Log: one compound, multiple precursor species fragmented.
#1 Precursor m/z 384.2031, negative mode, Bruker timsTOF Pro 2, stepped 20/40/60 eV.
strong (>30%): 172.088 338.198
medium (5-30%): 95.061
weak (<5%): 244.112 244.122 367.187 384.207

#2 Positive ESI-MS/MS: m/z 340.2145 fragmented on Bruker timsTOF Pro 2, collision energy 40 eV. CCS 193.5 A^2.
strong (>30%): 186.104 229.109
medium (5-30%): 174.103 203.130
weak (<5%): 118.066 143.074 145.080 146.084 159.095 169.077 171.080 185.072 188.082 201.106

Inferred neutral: 339.2049 from 384.2031 as [M+HCOO]-; 339.2072 from 340.2145 as [M+H]+
formula: C19H25N5O
fragments: from the [M+H]+ precursor, 229.109 C12H13N4O+, 203.130 C11H15N4+, 186.104 C11H12N3+, 174.103 C10H12N3+, 169.077 C11H9N2+
smiles: Cc1cc(C)n(-c2ccc(CNC(=O)NCC3CC=CCC3)cn2)n1
